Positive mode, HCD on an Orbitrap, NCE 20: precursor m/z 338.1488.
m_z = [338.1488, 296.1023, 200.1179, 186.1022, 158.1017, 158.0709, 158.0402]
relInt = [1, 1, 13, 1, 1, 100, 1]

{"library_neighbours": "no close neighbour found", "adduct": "[M+H]+", "neutral_mass": "337.1426", "formula": "C19H19N3O3", "class": "Carbonyl compounds", "smiles": "CC(C)n1nccc1-c1ncccc1COc1cccc(O)c1C=O", "name": "Voxelotor"}
